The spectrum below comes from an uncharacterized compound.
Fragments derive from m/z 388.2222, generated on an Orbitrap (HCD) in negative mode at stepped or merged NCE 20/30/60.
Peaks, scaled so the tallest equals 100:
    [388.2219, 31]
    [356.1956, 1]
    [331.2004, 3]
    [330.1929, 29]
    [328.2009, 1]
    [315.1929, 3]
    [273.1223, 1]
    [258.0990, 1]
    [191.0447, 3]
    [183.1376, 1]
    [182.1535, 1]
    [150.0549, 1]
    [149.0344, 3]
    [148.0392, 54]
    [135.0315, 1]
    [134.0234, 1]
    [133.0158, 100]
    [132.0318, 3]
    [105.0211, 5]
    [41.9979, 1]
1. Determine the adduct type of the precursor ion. [M-H]-
2. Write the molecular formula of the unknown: C21H31N3O4
3. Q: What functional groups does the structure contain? amide, methoxy, benzene ring
4. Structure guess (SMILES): COc1cc(C=NNC(=O)C2CCC(C(C)(C)C)CC2)ccc1OCC(N)=O
